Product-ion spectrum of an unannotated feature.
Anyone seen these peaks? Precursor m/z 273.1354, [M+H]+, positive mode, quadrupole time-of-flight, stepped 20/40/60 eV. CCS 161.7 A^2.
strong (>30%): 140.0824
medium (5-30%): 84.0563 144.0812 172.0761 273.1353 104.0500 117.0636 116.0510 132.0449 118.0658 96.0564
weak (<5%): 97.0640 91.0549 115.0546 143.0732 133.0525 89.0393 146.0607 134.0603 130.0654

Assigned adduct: [M+H]+. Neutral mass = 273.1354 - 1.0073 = 272.1281 Da.
Q: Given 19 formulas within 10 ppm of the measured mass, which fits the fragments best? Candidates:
C11H17FN4O3 -1.3 ppm, 75%
C14H16N4O2 +2.9 ppm, 92%
C9H17ClN8 +6.1 ppm, 41%
C11H20N4O2S -9.5 ppm, 70%
The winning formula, C14H16N4O2, shows a +2.9 ppm deviation and RDBE 9.
Key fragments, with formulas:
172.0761 C11H10NO+, loss of C3H7N3O
144.0812 C10H10N+, loss of C4H7N3O2
140.0824 C6H10N3O+, loss of C8H7NO
104.0500 C7H6N+, loss of C7H11N3O2
84.0563 C3H6N3+, loss of C11H11NO2
Cleaved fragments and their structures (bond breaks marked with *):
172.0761 *CC(*)COc1cccc2[nH]ccc12
140.0824 *CC(O)Cn1cc(C)nn1
84.0563 *n1cc(C)nn1
Here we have 1-(1H-indol-4-yloxy)-3-(4-methyl-1H-1,2,3-triazol-1-yl)propan-2-ol, C14H16N4O2, whose SMILES is Cc1cn(CC(O)COc2cccc3[nH]ccc23)nn1.
